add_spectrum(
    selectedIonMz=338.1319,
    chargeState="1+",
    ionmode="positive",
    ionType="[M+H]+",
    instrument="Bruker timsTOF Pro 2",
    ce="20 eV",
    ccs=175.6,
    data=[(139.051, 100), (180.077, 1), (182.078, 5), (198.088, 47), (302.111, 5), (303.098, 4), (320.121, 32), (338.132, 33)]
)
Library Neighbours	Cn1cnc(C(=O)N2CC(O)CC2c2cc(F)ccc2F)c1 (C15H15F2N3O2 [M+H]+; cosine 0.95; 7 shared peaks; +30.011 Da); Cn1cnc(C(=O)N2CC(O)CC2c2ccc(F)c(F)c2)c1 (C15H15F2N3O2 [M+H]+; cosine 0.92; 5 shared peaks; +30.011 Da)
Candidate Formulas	C16H17F2N3O3 (+2.4 ppm), C12H16FN9S (+3.8 ppm), C20H20NO2P (+4.3 ppm), C24H16FN (-6.1 ppm), C9H22F3N5OS2 (+8.4 ppm); 59 CHNOPSFCl formulas within 10 ppm
Formula	C16H17F2N3O3
Fragments	320.121 C16H16F2N3O2+, 302.111 C16H14F2N3O+, 198.088 C8H12N3O3+
Rdbe	9
Smiles	COc1cc(C(=O)N2CC(O)CC2c2cc(F)ccc2F)nn1C
